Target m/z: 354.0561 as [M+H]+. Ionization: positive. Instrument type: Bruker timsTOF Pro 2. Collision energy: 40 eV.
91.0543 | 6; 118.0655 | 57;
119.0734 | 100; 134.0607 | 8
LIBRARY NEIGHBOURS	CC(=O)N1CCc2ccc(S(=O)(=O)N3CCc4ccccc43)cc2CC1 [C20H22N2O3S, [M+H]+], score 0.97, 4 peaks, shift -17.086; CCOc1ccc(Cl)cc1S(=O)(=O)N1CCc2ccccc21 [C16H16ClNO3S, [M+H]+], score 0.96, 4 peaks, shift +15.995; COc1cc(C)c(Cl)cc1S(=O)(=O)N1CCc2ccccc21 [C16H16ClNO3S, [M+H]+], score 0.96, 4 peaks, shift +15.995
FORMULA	C16H16ClNO4S
DIAGNOSTIC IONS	91.0543 = benzyl/tropylium
SMILES	COc1cc(S(=O)(=O)N2CCc3ccccc32)c(OC)cc1Cl
